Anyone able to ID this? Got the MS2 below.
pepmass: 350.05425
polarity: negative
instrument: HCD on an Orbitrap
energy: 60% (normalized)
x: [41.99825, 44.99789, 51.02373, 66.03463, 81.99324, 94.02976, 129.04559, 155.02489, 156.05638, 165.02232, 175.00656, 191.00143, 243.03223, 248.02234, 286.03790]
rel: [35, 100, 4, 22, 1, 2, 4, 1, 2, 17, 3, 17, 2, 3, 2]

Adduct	[M+HCOO]-
Formula	C14H12ClN3O3
Smiles	Cc1c(N2C(=O)C3C(O)CCN3C2=O)ccc(C#N)c1Cl
